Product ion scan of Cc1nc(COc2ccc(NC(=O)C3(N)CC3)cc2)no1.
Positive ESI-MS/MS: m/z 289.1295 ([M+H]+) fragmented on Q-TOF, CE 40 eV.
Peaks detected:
84.045;1.00, 92.050;0.31, 94.066;0.58, 95.061;0.32
108.045;0.40, 109.053;0.93, 119.061;0.43, 130.065;0.36
134.072;0.51, 147.056;0.61, 164.083;0.70, 206.093;0.90
CCS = 174.1
